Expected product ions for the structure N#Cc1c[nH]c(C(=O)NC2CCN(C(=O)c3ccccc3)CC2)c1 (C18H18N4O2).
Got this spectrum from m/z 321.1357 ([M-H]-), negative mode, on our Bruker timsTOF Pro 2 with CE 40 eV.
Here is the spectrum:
# Ion m/z  rel. int.  Annotation
91.031  100.0  C5H3N2-
120.046  2.5  C7H6NO-
134.036  6.7  C6H4N3O-
188.084  5.3  C10H10N3O-
200.083  3.2  C11H10N3O-
321.137  16.5  C18H17N4O2-
